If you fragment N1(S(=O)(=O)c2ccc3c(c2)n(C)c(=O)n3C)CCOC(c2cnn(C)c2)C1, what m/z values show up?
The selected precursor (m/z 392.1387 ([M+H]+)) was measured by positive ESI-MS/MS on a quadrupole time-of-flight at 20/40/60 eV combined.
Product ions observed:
92.050 116 C6H6N+
107.061 139 C6H7N2+
109.076 151 C6H9N2+
133.077 183 C8H9N2+
136.088 550 C7H10N3+
150.103 150 C8H12N3+
161.072 958 C9H9N2O+
166.098 124 C8H12N3O+
167.106 999
177.067 308
225.033 167
392.139 515 C17H22N5O4S+
CCS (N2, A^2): 198.0
